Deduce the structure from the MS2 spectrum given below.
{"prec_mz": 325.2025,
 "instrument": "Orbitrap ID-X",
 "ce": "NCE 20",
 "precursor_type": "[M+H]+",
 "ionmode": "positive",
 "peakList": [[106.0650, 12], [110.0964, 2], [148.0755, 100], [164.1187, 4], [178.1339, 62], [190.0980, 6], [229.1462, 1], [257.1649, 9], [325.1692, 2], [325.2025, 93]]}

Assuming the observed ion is [M+H]+, M is 325.2025 - 1.0073 = 324.1952 Da.
Even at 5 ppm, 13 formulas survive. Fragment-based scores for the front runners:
C19H24N4O +0.7 ppm, 100%
C9H22F2N10O +1.9 ppm, 41%
C16H25FN4O2 -2.9 ppm, 96%
C17H29N2O2P -4.4 ppm, 59%
C18H29ClN2O -5.0 ppm, 59%
Result: C19H24N4O explains the most MS/MS signal at +0.7 ppm, RDBE 10.
Going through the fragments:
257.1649 C16H21N2O+, loss of C3H4N2
178.1339 C10H16N3+, loss of C9H9NO
164.1187 C9H14N3+, loss of C10H11NO
148.0755 C9H10NO+, loss of C10H15N3
106.0650 C7H8N+, loss of C12H17N3O
Taken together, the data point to CC(=O)Nc1ccc(CN2C3CCC2CC(n2cccn2)C3)cc1 (C19H24N4O).
